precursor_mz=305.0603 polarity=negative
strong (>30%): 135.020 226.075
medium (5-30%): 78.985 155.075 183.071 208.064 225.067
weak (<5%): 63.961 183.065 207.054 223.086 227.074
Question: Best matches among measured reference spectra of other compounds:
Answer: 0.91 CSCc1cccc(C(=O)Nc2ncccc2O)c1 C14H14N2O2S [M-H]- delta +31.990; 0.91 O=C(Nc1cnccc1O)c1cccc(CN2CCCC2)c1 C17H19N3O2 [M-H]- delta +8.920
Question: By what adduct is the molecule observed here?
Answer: [M-H]-
Question: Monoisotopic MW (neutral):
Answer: 306.0674
Question: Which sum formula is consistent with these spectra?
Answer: C14H14N2O4S
Question: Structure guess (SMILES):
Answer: CS(=O)(=O)Cc1cccc(C(=O)Nc2ncccc2O)c1
Question: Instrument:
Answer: Bruker timsTOF Pro 2
Question: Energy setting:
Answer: 40 eV
Question: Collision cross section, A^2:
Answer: 171.4
